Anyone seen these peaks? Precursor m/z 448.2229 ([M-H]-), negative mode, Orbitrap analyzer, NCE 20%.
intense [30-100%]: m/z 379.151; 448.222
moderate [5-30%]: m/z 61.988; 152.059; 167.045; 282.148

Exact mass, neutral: 449.2315
Based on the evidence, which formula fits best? C26H31N3O4
Anyone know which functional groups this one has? lactam, benzene ring, piperazine, pyrrolidine
What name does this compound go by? Asperversiamide H
Please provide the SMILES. C=CC(C)(C)C1(CC2NC(=O)C3CCCN3C2=O)C(=O)Nc2cc3c(cc21)C=CC(C)(C)O3
